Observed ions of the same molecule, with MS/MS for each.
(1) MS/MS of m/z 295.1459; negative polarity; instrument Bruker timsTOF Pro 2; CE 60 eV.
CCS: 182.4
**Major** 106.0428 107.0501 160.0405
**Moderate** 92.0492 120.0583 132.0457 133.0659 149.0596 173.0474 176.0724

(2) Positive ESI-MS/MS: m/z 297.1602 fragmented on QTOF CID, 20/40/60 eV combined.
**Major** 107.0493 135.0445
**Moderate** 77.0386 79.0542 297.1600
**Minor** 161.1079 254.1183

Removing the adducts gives 296.1532 from 295.1459 as [M-H]-; 296.1529 from 297.1602 as [M+H]+.
Candidate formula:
C18H20N2O2
Assign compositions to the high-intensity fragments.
from the [M+H]+ precursor, 135.0445 C8H7O2+, 107.0493 C7H7O+, 79.0542 C6H7+, 77.0386 C6H5+
Give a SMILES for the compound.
Cc1cc(O)cc(C(=O)N2CCN(c3ccccc3)CC2)c1
Proper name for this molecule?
3-methyl-5-(4-phenylpiperazine-1-carbonyl)phenol
